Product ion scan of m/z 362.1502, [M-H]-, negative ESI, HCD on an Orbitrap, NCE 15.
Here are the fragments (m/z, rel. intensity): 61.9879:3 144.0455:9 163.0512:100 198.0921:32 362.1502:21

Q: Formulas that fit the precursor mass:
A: C16H21F4N3O2 (+1.3 ppm), C21H21N3O3 (-2.2 ppm), C19H20F3N3O (+4.5 ppm); 34 CHNOPSFCl formulas within 5 ppm
Q: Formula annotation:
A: C21H21N3O3
Q: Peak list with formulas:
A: 198.0921 C13H12NO-, 163.0512 C8H7N2O2-, 144.0455 C9H6NO-
Q: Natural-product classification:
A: Alkaloids / Anthranilic acid alkaloids
Q: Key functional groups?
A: lactam; ketone; aniline nitrogen; benzene ring; piperazine
Q: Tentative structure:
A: CC1(C)C=CN2C(=O)C3=CCCN3C(=O)C2CC12Nc1ccccc1C2=O
Q: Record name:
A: Austamide
Q: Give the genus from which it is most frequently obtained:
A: Aspergillus
